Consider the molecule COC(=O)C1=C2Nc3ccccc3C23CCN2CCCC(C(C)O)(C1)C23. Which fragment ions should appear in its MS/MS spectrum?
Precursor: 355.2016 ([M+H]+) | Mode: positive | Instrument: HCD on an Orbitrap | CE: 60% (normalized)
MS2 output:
140.107 100
96.081 93
168.081 78
110.097 61
323.176 57
208.113 45
156.081 35
144.081 35
251.155 25
136.112 23
180.081 18
170.097 18
194.097 18
70.065 18
184.076 17
196.076 16
182.097 16
234.128 16
44.050 14
154.123 14
